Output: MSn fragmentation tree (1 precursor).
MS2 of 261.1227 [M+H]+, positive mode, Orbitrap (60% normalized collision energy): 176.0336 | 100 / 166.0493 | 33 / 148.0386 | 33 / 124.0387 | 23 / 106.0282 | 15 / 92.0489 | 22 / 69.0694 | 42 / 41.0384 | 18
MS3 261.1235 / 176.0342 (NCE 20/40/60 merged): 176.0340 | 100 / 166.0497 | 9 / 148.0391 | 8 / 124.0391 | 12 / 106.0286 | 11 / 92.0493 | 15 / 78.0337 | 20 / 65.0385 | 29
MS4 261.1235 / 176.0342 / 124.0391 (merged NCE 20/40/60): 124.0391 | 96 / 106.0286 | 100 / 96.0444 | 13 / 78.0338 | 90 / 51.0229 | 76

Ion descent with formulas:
C14H17N2O3+, minus C5H11N gives C9H6NO3+, minus C3O gives C6H6NO2+
1. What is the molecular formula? C14H16N2O3
2. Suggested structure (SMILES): O=C1COc2ccc(C(=O)N3CCCCC3)cc2N1
